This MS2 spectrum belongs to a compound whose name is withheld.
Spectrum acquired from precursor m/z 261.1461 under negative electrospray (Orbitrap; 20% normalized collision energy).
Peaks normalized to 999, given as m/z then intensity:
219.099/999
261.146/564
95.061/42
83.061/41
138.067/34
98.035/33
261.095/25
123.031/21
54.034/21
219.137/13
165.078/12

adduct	[M-H]-
formula	C12H18N6O
smiles	Cc1cc(C(=O)NCc2nncn2C(C)C)n(C)n1
